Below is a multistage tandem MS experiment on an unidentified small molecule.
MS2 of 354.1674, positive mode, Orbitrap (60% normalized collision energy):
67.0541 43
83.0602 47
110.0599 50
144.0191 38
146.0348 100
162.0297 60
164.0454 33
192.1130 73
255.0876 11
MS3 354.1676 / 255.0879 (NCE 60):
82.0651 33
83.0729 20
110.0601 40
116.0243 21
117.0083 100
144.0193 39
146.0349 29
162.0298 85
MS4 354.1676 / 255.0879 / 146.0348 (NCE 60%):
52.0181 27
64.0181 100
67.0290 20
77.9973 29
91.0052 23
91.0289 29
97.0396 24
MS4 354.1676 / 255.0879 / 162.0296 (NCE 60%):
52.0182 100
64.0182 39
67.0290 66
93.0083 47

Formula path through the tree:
C17H20N7O2+, minus C4H9N3 gives C13H11N4O2+, minus C6H7NO gives C7H4N3O+
What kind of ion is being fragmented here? [M+H]+
Give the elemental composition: C17H19N7O2
Translate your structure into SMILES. Cc1cnn(C2CCCN(C(=O)c3ccnc4c(C(N)=O)cnn34)C2)c1
